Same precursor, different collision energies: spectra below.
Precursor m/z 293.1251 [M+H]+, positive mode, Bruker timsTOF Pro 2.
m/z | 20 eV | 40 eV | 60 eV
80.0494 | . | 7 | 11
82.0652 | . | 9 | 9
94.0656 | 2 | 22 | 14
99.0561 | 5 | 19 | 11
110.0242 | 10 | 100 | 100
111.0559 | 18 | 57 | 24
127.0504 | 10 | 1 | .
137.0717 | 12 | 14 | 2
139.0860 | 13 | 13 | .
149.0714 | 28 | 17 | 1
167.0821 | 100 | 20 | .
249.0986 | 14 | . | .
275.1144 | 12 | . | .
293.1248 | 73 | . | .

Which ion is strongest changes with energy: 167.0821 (C8H11N2O2+) at the low end, 110.0242 (C5H4NO2+) at the high end.
Question: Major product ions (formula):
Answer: 275.1144 C13H15N4O3+, 249.0986 C11H13N4O3+, 167.0821 C8H11N2O2+, 149.0714 C8H9N2O+, 139.0860 C7H11N2O+, 137.0717 C7H9N2O+, 127.0504 C5H7N2O2+, 111.0559 C5H7N2O+
Question: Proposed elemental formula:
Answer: C13H16N4O4
Question: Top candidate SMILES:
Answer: Cc1conc1C(=O)NC1COCC1Oc1cnn(C)c1
